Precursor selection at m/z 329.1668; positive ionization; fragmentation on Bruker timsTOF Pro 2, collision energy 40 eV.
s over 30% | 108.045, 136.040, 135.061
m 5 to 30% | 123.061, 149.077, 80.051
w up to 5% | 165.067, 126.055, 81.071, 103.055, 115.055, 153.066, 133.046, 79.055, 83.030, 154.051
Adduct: [M+H]+
Fragments: 136.040 C7H6NO2+, 135.061 C9H8F+, 108.045 C6H6NO+
Formula: C19H21FN2O2
Smiles: Cc1cc(O)nc(C(=O)N2CCCC2(C)Cc2cccc(F)c2)c1
